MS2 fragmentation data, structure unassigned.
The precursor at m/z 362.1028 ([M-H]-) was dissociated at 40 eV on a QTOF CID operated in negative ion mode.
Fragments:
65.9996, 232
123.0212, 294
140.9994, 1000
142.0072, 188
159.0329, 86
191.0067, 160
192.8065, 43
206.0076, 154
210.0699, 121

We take [M-H]-, so the intact neutral weighs 362.1028 + 1.0073 = 363.1101 Da.
Accurate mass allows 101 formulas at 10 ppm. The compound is C16H18ClN5O3 (+0.7 ppm, 10 rings plus double bonds).
Given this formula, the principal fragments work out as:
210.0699 C11H13ClNO-, loss of C5H4N4O2
142.0072 C6H5ClNO-, loss of C10H12N4O2
Pieces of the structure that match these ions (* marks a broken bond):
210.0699 *Nc1cc(Cl)ccc1OCC1CCC1
142.0072 *Nc1cc(Cl)ccc1O*
With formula C16H18ClN5O3, the structure that explains the spectrum is NC(=O)Cn1cc(C(=O)Nc2cc(Cl)ccc2OCC2CCC2)nn1.
